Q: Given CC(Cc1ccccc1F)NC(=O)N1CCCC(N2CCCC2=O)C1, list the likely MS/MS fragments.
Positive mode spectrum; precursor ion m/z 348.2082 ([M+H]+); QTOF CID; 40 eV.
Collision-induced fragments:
mz;Relative intensity;annotation
84.0812;100;C5H10N+
86.0603;8;C4H8NO+
98.0607;9;C5H8NO+
109.0450;4;C7H6F+
110.0604;11;C6H8NO+
151.1232;6;C9H15N2+
169.1342;81;C9H17N2O+
195.1133;36;C10H15N2O2+
